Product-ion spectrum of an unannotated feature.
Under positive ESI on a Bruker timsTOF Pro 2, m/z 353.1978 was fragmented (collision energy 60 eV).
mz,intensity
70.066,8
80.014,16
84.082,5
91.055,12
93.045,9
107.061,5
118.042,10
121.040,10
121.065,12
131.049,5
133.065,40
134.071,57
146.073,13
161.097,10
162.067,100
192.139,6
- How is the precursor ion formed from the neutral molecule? [M+H]+
- Which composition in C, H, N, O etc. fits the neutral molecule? C20H24N4O2
- Molecular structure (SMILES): COc1cccc(C2CCN(Cc3nc4ccc(OC)nc4[nH]3)CC2)c1
